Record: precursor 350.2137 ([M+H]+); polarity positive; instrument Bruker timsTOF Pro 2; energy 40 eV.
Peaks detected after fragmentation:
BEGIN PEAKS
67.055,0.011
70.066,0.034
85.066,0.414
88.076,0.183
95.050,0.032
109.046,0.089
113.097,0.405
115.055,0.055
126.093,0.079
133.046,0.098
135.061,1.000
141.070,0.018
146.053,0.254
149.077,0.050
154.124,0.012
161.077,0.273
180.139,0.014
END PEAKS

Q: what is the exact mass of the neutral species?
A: 349.2053
Q: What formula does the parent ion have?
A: C20H29FNO3+
Q: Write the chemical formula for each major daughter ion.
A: 135.061 C9H8F+, 113.097 C7H13O+, 85.066 C5H9O+
Q: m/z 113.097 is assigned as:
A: C7H13O+
Q: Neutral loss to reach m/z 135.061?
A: C11H21NO3
Q: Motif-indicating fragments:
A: 109.046 = fluorobenzyl
Q: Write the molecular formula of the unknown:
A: C20H28FNO3
Q: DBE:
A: 7
Q: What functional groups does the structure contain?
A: amide; benzene ring; aryl fluoride
Q: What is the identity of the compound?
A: 1-ethoxy-N-[2-(4-fluorophenyl)oxan-4-yl]-N-methylcyclopentane-1-carboxamide
Q: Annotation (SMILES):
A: CCOC1(C(=O)N(C)C2CCOC(c3ccc(F)cc3)C2)CCCC1
